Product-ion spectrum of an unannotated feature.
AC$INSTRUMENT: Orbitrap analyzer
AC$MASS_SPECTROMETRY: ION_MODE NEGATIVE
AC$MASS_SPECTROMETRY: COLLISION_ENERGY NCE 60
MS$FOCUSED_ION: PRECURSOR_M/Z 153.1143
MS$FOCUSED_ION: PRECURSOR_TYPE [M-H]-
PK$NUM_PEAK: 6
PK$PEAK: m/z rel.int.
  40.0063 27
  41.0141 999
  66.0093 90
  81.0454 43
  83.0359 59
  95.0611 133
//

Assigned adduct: [M-H]-. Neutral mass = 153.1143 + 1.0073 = 154.1216 Da.
Formula: C7H14N4 | error -1.8 ppm | RDBE 3 | only hit within 5 ppm
Product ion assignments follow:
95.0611 C5H7N2-, loss of C2H6N2
83.0359 C2H3N4-, loss of C5H10
81.0454 C4H5N2-, loss of C3H8N2
66.0093 C2N3-, loss of C5H13N
41.0141 CHN2-, loss of C6H12N2
Confirmed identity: Guancydine, C7H14N4, N(C#N)C(N)=NC(C)(C)CC
Class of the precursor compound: Organonitrogen compounds / Guanidines
